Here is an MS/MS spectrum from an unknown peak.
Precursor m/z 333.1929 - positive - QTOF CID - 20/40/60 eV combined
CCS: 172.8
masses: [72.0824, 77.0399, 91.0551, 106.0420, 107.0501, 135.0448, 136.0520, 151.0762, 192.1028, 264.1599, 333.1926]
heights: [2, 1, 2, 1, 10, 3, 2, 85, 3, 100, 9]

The [M+H]+ assignment implies a neutral mass of 333.1929 - 1.0073 = 332.1856 Da.
Mass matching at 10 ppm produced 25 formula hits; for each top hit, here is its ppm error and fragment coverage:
C10H24N10OS +0.3 ppm, 100%
C14H25FN4O4 -1.1 ppm, 100%
C17H24N4O3 +2.4 ppm, 100%
C12H25ClN8O +4.9 ppm, 100%
C11H25N8O2P +5.5 ppm, 100%
Tie-break: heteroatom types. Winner C17H24N4O3 (+2.4 ppm, RDBE 8); runner-up C10H24N10OS needs more element kinds.
Subformula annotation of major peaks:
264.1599 C15H22NO3+, loss of C2H3N3
151.0762 C9H11O2+, loss of C8H14N4O
107.0501 C7H7O+, loss of C10H18N4O2; hydroxybenzyl
Substructures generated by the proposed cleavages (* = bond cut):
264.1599 *C(C)C(C)NC(=O)CCc1ccc(OC)c(OC)c1
151.0762 *Cc1ccc(OC)c(OC)c1
Best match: 3-(3,4-dimethoxyphenyl)-N-[3-(1H-1,2,4-triazol-1-yl)butan-2-yl]propanamide (C17H24N4O3), SMILES COc1ccc(CCC(=O)NC(C)C(C)n2cncn2)cc1OC
